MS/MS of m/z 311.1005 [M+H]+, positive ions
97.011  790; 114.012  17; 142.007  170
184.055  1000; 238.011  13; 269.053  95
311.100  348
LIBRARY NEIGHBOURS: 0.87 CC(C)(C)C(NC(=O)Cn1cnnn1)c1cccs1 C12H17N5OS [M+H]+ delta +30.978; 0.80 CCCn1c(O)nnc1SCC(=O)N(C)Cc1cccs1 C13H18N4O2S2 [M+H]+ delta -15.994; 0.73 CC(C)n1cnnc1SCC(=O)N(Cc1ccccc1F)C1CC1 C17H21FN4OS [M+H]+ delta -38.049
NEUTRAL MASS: 310.0922
FORMULA: C13H18N4OS2
FRAGMENTS: 184.055 C7H10N3OS+; 142.007 C4H4N3OS+; 97.011 C5H5S+
GROUPS: amide, thioether, thiophene
SMILES: c1(SCC(=O)N(C)Cc2cccs2)nncn1C(C)C
INSTRUMENT: Bruker timsTOF Pro 2
COLLISION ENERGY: 20 eV
CCS: 170.3
